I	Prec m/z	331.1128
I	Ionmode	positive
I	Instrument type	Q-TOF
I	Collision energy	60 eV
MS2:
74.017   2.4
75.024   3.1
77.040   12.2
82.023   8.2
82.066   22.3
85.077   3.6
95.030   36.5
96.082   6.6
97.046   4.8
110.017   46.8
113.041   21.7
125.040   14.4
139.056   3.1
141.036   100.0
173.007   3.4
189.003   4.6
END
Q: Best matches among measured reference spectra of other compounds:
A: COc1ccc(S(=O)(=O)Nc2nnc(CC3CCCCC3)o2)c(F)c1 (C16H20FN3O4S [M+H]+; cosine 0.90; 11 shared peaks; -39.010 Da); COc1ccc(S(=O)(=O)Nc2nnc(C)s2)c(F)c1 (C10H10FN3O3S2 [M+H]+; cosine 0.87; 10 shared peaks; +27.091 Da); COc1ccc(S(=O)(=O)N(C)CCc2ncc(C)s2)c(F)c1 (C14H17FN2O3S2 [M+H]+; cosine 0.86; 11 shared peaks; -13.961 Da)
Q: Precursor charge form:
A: [M+H]+
Q: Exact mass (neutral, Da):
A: 330.1050
Q: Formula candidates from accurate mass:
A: C15H23O4PS (+0.2 ppm), C14H19FN2O4S (+1.7 ppm), C17H18N2O3S (+5.2 ppm), C11H21Cl2FN4O2 (+9.0 ppm); 72 CHNOPSFCl formulas within 10 ppm
Q: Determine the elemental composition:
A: C14H19FN2O4S
Q: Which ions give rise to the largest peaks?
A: 125.040 C7H6FO+, 113.041 C6H6FO+, 110.017 C6H3FO+, 97.046 C6H6F+, 96.082 C6H10N+, 95.030 C6H4F+, 82.066 C5H8N+, 82.023 C5H3F+
Q: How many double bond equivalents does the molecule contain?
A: 6
Q: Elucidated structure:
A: CCC1C(=O)NCCCN1S(=O)(=O)c1ccc(OC)cc1F
